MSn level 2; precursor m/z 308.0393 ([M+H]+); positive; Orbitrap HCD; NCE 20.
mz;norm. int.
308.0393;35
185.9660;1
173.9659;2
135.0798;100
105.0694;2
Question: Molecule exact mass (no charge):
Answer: 307.0320
Question: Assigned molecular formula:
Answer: C13H14BrN3O
Question: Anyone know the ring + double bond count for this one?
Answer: 8
Question: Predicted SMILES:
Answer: COc1cccc(CCNc2ncc(Br)cn2)c1
Question: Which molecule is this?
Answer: 5-bromo-N-[2-(3-methoxyphenyl)ethyl]pyrimidin-2-amine
